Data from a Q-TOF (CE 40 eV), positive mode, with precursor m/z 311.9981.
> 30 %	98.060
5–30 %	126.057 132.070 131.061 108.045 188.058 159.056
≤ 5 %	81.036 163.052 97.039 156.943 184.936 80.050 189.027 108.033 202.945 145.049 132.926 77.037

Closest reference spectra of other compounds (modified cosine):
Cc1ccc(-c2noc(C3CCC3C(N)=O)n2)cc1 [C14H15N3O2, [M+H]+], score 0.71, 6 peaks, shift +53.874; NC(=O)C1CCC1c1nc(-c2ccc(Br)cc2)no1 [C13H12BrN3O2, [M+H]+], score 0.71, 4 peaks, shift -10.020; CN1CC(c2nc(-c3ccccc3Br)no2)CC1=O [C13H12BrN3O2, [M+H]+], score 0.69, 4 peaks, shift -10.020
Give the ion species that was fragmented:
[M+H]+
Molecular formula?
C11H10BrN3O3
Which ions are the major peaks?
188.058 C10H8N2O2+, 108.045 C6H6NO+, 98.060 C5H8NO+
Functional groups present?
amide; furan; aryl bromide
Translate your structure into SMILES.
Brc1ccc(-c2noc(C3(C(N)=O)CCC3)n2)o1
